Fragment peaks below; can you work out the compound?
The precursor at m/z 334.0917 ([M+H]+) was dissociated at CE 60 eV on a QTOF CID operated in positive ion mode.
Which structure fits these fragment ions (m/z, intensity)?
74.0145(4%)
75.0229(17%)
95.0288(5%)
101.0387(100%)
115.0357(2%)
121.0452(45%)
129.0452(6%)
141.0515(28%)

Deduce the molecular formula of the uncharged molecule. C14H17F2NO4S
Proposed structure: O=C(O)C1CCCN(S(=O)(=O)CCc2c(F)cccc2F)C1
